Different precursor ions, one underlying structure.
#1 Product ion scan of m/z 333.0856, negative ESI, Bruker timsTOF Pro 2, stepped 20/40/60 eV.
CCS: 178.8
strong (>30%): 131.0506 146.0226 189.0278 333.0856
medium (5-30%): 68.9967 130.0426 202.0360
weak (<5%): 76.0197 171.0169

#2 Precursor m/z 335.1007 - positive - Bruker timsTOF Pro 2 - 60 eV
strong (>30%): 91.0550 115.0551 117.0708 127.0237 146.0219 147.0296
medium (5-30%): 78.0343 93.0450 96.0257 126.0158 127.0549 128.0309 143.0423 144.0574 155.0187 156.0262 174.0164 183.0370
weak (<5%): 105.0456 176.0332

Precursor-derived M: 334.0929 from 333.0856 as [M-H]-; 334.0934 from 335.1007 as [M+H]+.
Neutral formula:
C17H13F3N2O2
Determine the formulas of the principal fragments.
from the [M+H]+ precursor, 147.0296 C6H4F3N+, 146.0219 C6H3F3N+, 144.0574 C10H8O+, 128.0309 C6H4F2N+, 78.0343 C5H4N+
Identify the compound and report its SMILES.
O=C(NCCc1cc2ccccc2o1)c1ccc(C(F)(F)F)nc1
